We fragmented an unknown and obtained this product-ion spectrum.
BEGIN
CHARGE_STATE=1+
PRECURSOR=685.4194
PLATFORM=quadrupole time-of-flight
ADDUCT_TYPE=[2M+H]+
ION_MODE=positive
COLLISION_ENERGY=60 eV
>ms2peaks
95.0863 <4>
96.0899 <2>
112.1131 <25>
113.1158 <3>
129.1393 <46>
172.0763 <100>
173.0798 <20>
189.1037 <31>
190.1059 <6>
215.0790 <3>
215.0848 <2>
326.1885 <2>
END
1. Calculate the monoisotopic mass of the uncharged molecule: 342.2056
2. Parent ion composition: C38H53N8O4+
3. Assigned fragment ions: 189.1037 C11H13N2O+; 172.0763 C11H10NO+; 129.1393 C7H17N2+; 112.1131 C7H14N+; 95.0863 C7H11+
4. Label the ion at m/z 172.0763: C11H10NO+
5. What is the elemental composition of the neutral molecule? C19H26N4O2
6. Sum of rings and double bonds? 9
7. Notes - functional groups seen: primary amine; urea; benzene ring; pyridine
8. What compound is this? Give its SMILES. Cn1c(=O)c(CNC(=O)NC(CN)C2CCCC2)cc2ccccc21
